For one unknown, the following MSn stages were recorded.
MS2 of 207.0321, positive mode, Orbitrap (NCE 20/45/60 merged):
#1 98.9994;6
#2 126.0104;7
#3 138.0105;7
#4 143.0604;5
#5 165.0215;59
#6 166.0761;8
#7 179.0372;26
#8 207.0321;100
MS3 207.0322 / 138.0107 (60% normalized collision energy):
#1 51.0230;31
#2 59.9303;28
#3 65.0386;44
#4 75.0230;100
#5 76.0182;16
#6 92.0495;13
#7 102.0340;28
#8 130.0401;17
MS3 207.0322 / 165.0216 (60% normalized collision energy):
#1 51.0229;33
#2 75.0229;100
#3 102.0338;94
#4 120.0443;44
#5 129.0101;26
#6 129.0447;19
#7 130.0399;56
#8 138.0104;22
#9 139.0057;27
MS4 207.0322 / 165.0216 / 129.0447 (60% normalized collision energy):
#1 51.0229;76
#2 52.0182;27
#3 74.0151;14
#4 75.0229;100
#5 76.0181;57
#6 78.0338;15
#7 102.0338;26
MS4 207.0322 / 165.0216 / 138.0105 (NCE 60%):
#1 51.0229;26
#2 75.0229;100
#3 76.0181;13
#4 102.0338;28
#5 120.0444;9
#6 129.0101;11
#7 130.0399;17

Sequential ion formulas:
C10H8ClN2O+, minus C2H2O gives C8H6ClN2+, minus ClH gives C8H5N2+
C10H8ClN2O+, minus C2H2O gives C8H6ClN2+, minus CHN gives C7H5ClN+
1. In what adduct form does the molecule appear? [M+H-H2O]+
2. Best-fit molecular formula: C10H9ClN2O2
3. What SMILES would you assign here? O=C(O)CCc1nc2c(Cl)cccc2[nH]1
